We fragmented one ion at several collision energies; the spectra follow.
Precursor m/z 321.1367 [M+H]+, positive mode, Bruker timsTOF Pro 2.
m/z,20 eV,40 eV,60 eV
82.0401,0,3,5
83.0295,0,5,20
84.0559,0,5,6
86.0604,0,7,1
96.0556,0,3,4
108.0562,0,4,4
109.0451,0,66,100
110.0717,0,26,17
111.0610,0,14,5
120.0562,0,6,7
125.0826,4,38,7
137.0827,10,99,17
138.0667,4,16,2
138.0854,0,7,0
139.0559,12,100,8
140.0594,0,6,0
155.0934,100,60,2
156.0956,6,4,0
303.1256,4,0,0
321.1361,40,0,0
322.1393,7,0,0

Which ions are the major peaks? 139.0559 C8H8FO+; 138.0667 C6H8N3O+; 137.0827 C6H9N4+; 125.0826 C5H9N4+; 111.0610 C7H8F+; 110.0717 C5H8N3+; 109.0451 C7H6F+; 83.0295 C5H4F+
Top-ranked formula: C15H17FN4O3
What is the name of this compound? 2-(5-fluoro-2-methoxyphenyl)-N-[(2R,3S)-2-(1H-1,2,4-triazol-5-yl)oxolan-3-yl]acetamide
Please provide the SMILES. COc1ccc(F)cc1CC(=O)NC1CCOC1c1ncn[nH]1
